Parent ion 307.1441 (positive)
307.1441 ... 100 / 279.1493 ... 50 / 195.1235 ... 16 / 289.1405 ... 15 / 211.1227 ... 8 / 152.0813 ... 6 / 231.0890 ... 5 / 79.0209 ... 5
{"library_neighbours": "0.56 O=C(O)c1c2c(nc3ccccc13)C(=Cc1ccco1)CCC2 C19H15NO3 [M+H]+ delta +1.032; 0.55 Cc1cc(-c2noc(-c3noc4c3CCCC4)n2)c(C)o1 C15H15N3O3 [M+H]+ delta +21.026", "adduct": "[M+H-H2O]+", "neutral_mass": "324.1474", "candidate_formulas": "C19H20N2O3 (0.0 ppm), C12H20N8OS (-2.1 ppm), C16H21FN2O4 (-3.5 ppm); 21 CHNOPSFCl formulas within 5 ppm", "formula": "C19H20N2O3", "fragments": "279.1493 C18H19N2O+, 211.1227 C14H15N2+", "neutral_losses": "CO (carbon monoxide) to 279.1493", "rdbe": "11", "smiles": "CCn1c2ccccc2c2cc(NC(=O)CCCC(=O)O)ccc21", "instrument": "Orbitrap ID-X", "collision_energy": "20% (normalized)"}
